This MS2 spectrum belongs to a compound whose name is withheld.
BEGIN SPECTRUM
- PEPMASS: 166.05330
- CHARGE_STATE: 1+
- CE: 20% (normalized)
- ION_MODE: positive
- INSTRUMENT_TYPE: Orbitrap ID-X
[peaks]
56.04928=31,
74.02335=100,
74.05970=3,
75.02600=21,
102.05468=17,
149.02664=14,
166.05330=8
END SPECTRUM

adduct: [M+H]+
formula: C5H11NO3S
smiles: C[S+]([O-])CCC(N)C(=O)O
reported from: Bombyx mori
